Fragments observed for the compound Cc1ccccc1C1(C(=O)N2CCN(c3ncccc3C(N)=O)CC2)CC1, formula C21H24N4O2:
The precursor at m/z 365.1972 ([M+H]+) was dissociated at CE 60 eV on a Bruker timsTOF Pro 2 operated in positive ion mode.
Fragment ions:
     Peak        mz      Int.
=============================
        1    91.055       100
        2   103.055         4
        3   115.055        17
        4   116.063        27
        5   129.071        22
        6   131.087        61
Collision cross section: 188.3
